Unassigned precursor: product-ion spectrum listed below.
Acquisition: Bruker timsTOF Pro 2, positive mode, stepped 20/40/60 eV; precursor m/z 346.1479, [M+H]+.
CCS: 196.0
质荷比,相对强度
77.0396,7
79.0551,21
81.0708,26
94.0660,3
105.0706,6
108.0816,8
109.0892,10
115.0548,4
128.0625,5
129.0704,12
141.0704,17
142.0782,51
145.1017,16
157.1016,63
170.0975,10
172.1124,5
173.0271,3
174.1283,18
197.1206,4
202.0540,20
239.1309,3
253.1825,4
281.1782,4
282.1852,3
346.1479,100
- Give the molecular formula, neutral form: C19H23NO3S
- Structure, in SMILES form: Cc1cccc(C2=CCN(C(=O)C3CC4(C3)CS(=O)(=O)C4)CC2)c1
